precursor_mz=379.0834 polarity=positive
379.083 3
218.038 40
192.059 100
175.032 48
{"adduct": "[M+H]+", "formula": "C17H13F3N4OS", "fragments": "218.038 C10H8N3OS+; 192.059 C9H10N3S+; 175.032 C9H7N2S+", "smiles": "O=C(NCc1nccnc1-c1ccsc1)Nc1ccc(C(F)(F)F)cc1", "instrument": "Orbitrap ID-X", "collision_energy": "NCE 20"}
